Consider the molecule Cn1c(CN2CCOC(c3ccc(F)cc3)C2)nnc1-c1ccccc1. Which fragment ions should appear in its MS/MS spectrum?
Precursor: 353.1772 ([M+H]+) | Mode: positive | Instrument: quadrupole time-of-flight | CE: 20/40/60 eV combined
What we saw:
103.055:7 109.045:18[C7H6F+] 123.061:11[C8H8F+] 127.055:3[C7H8FO+] 135.055:14 136.057:9[C8H7FN+] 146.053:3[C10H7F+] 147.061:4[C10H8F+] 148.057:4[C9H7FN+] 149.064:3[C9H8FN+] 160.088:29 162.073:2[C10H9FN+] 164.088:26[C10H11FN+] 172.088:3 194.099:92[C11H13FNO+] 353.179:100[C20H22FN4O+]
